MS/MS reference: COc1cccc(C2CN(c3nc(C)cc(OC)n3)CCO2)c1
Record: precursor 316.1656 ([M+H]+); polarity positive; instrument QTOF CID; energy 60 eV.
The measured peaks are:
83.025 26
83.061 26 C4H7N2+
84.045 16 C4H6NO+
93.045 18 C5H5N2+
98.072 26
123.056 55 C6H7N2O+
123.080 16 C8H11O+
138.067 41 C6H8N3O+
150.067 34 C7H8N3O+
158.062 16 C10H8NO+
164.083 100 C8H10N3O+
227.106 21
